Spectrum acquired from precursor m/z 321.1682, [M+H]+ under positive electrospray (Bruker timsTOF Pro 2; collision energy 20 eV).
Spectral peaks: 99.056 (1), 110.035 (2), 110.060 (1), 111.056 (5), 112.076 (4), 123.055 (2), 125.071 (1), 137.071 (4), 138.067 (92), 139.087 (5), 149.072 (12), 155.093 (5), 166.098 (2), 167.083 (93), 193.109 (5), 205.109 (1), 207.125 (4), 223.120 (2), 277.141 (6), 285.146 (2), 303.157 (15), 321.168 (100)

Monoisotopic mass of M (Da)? 320.1597. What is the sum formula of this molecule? C14H20N6O3. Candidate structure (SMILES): CCn1nc(C)c(C(=O)NC2COCC2Oc2cnn(C)c2)n1.
